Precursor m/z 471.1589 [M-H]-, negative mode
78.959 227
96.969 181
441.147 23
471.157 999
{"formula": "C22H30FO8P", "fragments": "96.969 H2O4P-, 78.959 O3P-", "smiles": "CC1CC2C3CCC4=CC(=O)C=CC4(C)C3(F)C(O)CC2(C)C1(O)C(=O)COP(=O)(O)O", "instrument": "Orbitrap ID-X", "collision_energy": "20% (normalized)"}
